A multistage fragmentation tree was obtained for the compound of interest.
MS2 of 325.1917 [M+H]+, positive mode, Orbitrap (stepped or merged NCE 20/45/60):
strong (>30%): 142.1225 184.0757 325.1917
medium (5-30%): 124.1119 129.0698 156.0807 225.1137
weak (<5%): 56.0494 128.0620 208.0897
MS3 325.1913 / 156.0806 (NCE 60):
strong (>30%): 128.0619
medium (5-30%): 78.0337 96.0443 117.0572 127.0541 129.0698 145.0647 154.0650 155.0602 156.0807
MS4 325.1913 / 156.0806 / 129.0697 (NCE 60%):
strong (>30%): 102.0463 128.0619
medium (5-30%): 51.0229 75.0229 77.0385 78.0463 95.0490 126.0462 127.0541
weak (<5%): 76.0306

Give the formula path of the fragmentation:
C20H25N2O2+, minus C9H15NO2 gives C11H10N+, minus CHN gives C10H9+
{"formula": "C20H24N2O2", "smiles": "CCC1(CO)CCN(C(=O)c2cncc(-c3ccccc3)c2)CC1"}
